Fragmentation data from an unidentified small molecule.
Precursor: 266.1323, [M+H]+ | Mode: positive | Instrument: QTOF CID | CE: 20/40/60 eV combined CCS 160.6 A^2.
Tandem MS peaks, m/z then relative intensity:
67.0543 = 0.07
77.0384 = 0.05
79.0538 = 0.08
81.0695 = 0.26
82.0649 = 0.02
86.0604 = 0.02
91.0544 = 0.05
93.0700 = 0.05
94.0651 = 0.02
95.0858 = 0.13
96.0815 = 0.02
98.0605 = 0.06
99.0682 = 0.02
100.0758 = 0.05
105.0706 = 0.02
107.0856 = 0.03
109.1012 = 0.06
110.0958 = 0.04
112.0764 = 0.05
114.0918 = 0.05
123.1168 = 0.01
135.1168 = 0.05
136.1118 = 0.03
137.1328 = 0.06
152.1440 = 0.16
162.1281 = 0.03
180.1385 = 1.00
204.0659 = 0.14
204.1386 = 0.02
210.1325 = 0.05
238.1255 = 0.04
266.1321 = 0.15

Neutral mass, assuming [M+H]+: 266.1323 - 1.0073 = 265.1250 Da.
15 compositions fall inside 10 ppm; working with C13H19N3OS (+0.5 ppm; RDBE 6).
Proposed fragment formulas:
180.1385 C11H18NO+, loss of C2H2N2S
152.1440 C10H18N+, loss of C3H2N2OS
95.0858 C7H11+, loss of C6H9N3OS
81.0695 C6H9+, loss of C7H11N3OS
79.0538 C6H7+, loss of C7H13N3OS
Interpreted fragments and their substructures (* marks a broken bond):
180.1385 *C(=O)N1CCC(C)C2CCCCC21
152.1440 *N1CCC(C)C2CCCCC21
81.0695 *C1CCCCC1*
79.0538 *C1CCCCC1*
Verdict: CC1CCN(C(=O)c2cnns2)C2CCCCC12 (formula C13H19N3OS).
